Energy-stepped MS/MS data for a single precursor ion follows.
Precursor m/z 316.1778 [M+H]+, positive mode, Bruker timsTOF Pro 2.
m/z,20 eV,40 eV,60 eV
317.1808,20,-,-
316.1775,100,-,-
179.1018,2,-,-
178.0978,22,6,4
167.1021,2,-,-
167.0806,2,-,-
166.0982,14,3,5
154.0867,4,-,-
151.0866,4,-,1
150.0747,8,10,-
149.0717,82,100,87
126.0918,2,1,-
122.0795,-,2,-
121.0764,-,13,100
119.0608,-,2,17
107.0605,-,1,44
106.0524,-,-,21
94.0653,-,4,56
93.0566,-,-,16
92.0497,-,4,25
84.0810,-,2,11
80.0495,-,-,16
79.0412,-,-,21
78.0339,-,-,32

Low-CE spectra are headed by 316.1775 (C16H22N5O2+); high-CE spectra are headed by 121.0764 (C7H9N2+).
Q: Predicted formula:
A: C16H21N5O2
Q: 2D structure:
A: CN(C)c1ccncc1C(=O)NCC1CCOC1c1cn[nH]c1
